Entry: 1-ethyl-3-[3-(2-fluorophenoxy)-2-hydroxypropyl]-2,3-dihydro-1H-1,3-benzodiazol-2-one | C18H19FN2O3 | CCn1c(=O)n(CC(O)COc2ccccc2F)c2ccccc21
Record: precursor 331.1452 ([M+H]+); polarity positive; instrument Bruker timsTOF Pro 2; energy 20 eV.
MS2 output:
strong, >30% | 175.0873 219.1140 331.1462
medium, 5-30% | 151.0563 163.0877 201.1031 313.1357
CCS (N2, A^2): 172.4
